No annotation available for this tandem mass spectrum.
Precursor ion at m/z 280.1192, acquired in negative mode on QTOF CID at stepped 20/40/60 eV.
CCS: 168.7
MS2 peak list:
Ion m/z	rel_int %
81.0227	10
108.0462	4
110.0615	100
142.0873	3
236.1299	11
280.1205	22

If [M-H]- is correct, the neutral compound is 280.1192 + 1.0073 = 281.1265 Da.
A 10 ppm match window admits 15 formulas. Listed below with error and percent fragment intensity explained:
C14H19NO5 +0.5 ppm, 100%
C12H21F2NO2S +1.3 ppm, 100%
C8H20N5O4P +4.2 ppm, 100%
Candidate C14H19NO5 preferred (+0.5 ppm, RDBE 6); candidates such as C8H20N5O4P achieve the same coverage only with more heteroatom kinds.
Sub-formulas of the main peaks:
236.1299 C13H18NO3-, loss of carbon dioxide (CO2)
110.0615 C6H8NO-, loss of C8H10O4
108.0462 C6H6NO-, loss of C8H12O4
81.0227 C4H3NO-, loss of C10H15O4
Best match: Cc1oc(CNC(=O)CCC2CCCO2)cc1C(=O)O [C14H19NO5]
